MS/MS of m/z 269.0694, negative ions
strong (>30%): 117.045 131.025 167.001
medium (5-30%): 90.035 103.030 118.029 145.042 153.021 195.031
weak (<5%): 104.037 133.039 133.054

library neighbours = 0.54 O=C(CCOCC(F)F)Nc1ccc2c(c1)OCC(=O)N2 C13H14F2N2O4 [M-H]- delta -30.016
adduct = [M-H]-
formula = C12H15ClN2O3
groups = ester; amide; aniline nitrogen; benzene ring; aryl chloride
smiles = CCOC(=O)CNc1cc(NC(C)=O)ccc1Cl
instrument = Bruker timsTOF Pro 2
collision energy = 60 eV
ccs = 161.6
